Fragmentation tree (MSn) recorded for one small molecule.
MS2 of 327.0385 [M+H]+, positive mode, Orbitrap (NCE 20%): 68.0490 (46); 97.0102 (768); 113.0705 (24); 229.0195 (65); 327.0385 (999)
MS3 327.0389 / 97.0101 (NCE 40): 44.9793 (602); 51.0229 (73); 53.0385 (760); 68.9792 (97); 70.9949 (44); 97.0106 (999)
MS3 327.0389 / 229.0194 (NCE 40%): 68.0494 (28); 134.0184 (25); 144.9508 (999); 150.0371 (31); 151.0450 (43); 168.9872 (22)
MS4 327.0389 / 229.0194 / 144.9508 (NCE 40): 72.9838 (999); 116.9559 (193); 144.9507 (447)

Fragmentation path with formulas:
C14H16ClN2OS2+, minus C9H11ClN2OS gives C5H5S+
C14H16ClN2OS2+, minus C5H6S gives C9H10ClN2OS+, minus C4H8N2 gives C5H2ClOS+
{"formula": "C14H15ClN2OS2", "smiles": "O=C(NC1CCN(Cc2ccsc2)C1)c1ccc(Cl)s1"}
